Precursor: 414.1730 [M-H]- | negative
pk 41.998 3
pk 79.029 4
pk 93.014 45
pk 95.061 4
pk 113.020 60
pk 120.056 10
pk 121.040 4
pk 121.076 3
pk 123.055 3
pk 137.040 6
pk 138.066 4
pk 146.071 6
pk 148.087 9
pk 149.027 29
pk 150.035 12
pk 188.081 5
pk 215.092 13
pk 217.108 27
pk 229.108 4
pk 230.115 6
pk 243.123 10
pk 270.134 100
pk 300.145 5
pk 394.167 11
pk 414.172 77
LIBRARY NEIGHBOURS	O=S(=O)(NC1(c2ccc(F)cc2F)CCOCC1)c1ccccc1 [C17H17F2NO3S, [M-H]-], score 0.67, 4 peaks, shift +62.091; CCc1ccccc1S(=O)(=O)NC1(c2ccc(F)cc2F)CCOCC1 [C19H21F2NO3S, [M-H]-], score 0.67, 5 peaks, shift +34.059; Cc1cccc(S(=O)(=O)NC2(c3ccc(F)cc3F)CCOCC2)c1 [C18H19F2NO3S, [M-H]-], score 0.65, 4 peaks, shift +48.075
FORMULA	C21H23F2N5O2
FRAGMENTS	270.134 C14H16N5O-; 113.020 C6H3F2-; 93.014 C6H2F-
SMILES	Cc1nn(-c2nc(=O)c(C)c(C)[nH]2)c(C)c1CCC(=O)NCc1c(F)cccc1F
INSTRUMENT	Orbitrap ID-X
COLLISION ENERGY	stepped or merged NCE 20/45/60
